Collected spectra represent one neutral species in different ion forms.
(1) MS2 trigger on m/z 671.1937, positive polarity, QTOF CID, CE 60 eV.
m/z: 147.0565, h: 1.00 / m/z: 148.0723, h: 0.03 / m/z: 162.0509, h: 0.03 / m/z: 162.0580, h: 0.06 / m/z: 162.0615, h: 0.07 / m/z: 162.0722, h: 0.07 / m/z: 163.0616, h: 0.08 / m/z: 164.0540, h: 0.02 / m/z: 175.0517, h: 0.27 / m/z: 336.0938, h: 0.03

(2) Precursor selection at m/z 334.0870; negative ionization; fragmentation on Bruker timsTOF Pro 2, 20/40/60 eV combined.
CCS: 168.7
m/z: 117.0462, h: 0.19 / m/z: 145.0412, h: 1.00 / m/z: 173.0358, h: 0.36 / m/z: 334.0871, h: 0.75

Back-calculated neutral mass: 335.0932 from 671.1937 as [2M+H]+; 335.0943 from 334.0870 as [M-H]-.
1. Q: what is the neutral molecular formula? C15H17N3O4S
2. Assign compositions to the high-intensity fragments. from the [2M+H]+ precursor, 175.0517 C9H7N2O2+; 162.0580 C6H12NO2S+; 147.0565 C8H7N2O+
3. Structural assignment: O=C(Cn1c(=O)[nH]c2ccccc21)N1CC2CCS(=O)(=O)C2C1
